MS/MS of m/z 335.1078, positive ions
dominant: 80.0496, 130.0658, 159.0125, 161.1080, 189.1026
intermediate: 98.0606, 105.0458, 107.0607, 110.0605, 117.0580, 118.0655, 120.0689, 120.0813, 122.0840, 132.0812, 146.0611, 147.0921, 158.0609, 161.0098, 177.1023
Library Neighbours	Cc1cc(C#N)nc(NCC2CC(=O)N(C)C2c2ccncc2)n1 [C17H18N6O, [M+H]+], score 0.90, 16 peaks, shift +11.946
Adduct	[M+H]+
Neutral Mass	334.0997
Formula	C16H16ClFN4O
Fragments	189.1026 C11H13N2O+; 159.0125 C6H5ClFN2+; 80.0496 C5H6N+
Smiles	CN1C(=O)CC(CNc2ncc(Cl)cc2F)C1c1ccncc1
Name	(4S,5R)-4-{[(5-chloro-3-fluoropyridin-2-yl)amino]methyl}-1-methyl-5-(pyridin-4-yl)pyrrolidin-2-one
Instrument	Bruker timsTOF Pro 2
Collision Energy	40 eV
Ccs	181.3
